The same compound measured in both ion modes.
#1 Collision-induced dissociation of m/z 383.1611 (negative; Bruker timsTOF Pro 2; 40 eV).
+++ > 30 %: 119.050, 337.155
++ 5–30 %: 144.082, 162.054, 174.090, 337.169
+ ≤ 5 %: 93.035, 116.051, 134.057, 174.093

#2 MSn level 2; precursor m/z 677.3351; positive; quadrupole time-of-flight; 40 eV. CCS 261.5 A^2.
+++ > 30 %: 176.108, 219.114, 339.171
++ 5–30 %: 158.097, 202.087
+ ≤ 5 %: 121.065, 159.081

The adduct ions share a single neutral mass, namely 338.1629 from 383.1611 as [M+HCOO]-; 338.1639 from 677.3351 as [2M+H]+.
Formula	C20H22N2O3
Fragments	from the [M+HCOO]- precursor, 337.155 C20H21N2O3-, 144.082 C10H10N-, 119.050 C8H7O-, 93.035 C6H5O-
Smiles	CC(NC(=O)N1CCC2(C1)OCc1ccccc12)c1cccc(O)c1
Name	N-[(1S)-1-(3-hydroxyphenyl)ethyl]-3H-spiro[2-benzofuran-1,3'-pyrrolidine]-1'-carboxamide
